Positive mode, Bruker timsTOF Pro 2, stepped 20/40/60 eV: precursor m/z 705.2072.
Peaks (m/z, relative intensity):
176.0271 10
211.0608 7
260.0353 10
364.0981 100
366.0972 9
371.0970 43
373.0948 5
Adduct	[2M+Na]+
Formula	C19H19NO3S
Fragments	364.0981 C19H19NNaO3S+; 260.0353 C11H11NNaO3S+; 176.0271 C8H9NaOS+
Smiles	COc1ccc(-c2nc(CS(=O)CCc3ccccc3)co2)cc1
